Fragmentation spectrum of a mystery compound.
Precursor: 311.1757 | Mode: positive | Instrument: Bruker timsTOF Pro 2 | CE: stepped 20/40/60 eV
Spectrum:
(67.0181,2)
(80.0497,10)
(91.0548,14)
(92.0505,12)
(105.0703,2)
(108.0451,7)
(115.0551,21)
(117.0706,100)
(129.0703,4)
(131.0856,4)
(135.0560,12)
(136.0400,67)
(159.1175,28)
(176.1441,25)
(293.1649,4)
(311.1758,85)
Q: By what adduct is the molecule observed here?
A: [M+H]+
Q: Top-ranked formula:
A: C19H22N2O2
Q: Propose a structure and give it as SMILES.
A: CCCC1c2ccccc2CCN1C(=O)c1c[nH]c(C)cc1=O
